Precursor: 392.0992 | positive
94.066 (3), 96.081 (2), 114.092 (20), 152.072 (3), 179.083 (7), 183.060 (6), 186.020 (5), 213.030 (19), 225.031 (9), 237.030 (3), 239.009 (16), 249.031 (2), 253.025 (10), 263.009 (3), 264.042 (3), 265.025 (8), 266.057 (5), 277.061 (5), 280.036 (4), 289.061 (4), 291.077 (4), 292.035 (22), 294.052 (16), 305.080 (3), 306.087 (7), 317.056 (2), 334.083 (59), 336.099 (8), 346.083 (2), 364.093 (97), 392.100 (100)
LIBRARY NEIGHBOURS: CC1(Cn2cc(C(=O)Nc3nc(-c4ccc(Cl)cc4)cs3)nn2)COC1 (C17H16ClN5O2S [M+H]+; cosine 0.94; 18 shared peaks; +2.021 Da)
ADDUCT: [M+H]+
NEUTRAL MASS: 391.0915
CANDIDATE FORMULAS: C17H15F2N5O2S (+1.2 ppm), C13H21ClF3N3O3S (-6.4 ppm), C16H23Cl2N3O2S (+8.0 ppm); 158 CHNOPSFCl formulas within 10 ppm
FORMULA: C17H15F2N5O2S
RDBE: 12
SMILES: CC1(Cn2cc(C(=O)Nc3nc(-c4cc(F)ccc4F)cs3)nn2)COC1
INSTRUMENT: Bruker timsTOF Pro 2
COLLISION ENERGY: 20 eV
CCS: 194.6
